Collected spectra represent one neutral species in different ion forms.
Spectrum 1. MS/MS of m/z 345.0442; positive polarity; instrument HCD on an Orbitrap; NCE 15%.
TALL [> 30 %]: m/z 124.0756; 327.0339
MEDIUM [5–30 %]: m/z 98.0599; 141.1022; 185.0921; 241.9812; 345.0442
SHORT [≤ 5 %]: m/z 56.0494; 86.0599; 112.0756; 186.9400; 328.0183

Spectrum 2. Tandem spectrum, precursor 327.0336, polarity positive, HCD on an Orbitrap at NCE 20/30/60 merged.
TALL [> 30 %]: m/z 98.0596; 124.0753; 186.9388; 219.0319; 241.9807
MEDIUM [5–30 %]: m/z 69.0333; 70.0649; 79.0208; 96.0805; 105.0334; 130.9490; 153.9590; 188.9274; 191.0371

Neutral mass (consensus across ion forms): 344.0369 from 345.0442 as [M+H]+, 344.0369 from 327.0336 as [M+H-H2O]+
{"formula": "C13H17BrN2O4", "fragments": "from the [M+H]+ precursor, 327.0339 C13H16BrN2O3+, 241.9812 C9H9BrNO2+, 141.1022 C7H13N2O+, 124.0756 C7H10NO+, 98.0599 C5H8NO+", "smiles": "C(O)(CNC(=O)c1cc(C)c(Br)o1)CN1CCCC1=O"}
